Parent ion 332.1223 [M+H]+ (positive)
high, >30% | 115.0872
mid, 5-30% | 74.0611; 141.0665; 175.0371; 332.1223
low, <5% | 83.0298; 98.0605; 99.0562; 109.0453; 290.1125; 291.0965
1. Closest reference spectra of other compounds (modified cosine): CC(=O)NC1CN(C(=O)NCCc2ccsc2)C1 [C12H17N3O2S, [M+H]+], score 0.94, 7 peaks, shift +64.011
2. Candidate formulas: C14H16F3N3O3 (+2.0 ppm), C13H21ClF3NO3 (-3.6 ppm), C10H23FN3O4PS (+5.8 ppm), C22H15F2N (-6.7 ppm), C17H13N7O (-9.5 ppm); 57 CHNOPSFCl formulas within 10 ppm
3. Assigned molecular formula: C14H16F3N3O3
4. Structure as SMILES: N(C(C)=O)C1CN(C(=O)NCc2cccc(OC(F)(F)F)c2)C1
5. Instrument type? Bruker timsTOF Pro 2
6. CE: 20/40/60 eV combined
7. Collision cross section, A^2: 171.7
